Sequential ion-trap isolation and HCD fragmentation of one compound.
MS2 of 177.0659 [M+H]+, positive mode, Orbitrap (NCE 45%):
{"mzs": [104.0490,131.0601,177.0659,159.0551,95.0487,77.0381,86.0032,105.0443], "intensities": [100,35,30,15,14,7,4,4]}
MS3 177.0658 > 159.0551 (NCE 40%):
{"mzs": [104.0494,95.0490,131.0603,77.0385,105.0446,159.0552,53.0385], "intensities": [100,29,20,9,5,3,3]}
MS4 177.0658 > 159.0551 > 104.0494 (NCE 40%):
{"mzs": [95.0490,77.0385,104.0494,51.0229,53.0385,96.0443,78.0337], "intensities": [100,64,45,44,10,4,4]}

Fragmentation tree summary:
C9H9N2O2+ -(H2O)-> C9H7N2O+ -(C2HNO)-> C7H6N+
{"formula": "C9H8N2O2", "smiles": "Cc1cc(C(=O)O)c2[nH]ncc2c1"}
